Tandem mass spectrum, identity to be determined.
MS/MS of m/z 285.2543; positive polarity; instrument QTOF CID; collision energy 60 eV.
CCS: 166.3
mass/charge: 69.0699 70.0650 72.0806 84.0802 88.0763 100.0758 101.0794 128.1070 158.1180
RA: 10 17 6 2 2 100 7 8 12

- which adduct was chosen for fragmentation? [M+H]+
- what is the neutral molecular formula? C16H32N2O2
- Functional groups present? alcohol, secondary amine, tertiary amine, morpholine
- Assigned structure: CC1CCC(NCC(C)(O)CN2CCOCC2)C(C)C1
